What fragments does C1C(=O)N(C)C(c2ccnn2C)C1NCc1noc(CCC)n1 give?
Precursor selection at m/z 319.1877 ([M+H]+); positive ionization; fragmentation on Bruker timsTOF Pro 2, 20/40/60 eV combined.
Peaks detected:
95.0616	100	C5H7N2+
119.0612	16	C7H7N2+
121.0760	25	C7H9N2+
125.0728	10	C6H9N2O+
133.0769	21	C8H9N2+
134.0734	17	C7H8N3+
148.0877	35	C8H10N3+
150.1035	15	C8H12N3+
164.0830	14	C8H10N3O+
167.0940	9	C7H11N4O+
176.0844	85	C9H10N3O+
178.0987	22	C9H12N3O+
189.1139	8	C10H13N4+
194.0940	31	C9H12N3O2+
207.1247	82	C10H15N4O+
218.1042	14	C10H12N5O+
237.1351	11	C11H17N4O2+
249.1467	10	C11H17N6O+
288.1462	67	C14H18N5O2+
319.1890	39	C15H23N6O2+
